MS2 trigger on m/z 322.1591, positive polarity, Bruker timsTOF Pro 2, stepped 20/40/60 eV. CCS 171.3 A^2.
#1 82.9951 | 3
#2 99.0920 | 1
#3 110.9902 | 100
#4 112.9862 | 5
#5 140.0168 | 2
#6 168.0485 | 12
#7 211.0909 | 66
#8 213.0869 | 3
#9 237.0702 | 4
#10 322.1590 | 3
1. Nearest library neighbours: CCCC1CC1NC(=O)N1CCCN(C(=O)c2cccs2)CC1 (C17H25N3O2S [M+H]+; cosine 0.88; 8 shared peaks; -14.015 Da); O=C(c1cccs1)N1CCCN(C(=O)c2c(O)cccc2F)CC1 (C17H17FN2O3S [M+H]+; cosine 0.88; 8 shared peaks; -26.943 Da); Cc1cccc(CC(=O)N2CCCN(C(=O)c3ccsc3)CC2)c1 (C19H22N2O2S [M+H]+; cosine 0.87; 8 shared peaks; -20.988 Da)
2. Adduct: [M+H]+
3. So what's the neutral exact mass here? 321.1511
4. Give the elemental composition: C16H23N3O2S
5. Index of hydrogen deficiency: 7
6. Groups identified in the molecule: amide; urea; thiophene
7. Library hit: N-(cyclobutylmethyl)-4-(thiophene-2-carbonyl)-1,4-diazepane-1-carboxamide
8. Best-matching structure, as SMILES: O=C(NCC1CCC1)N1CCCN(C(=O)c2cccs2)CC1
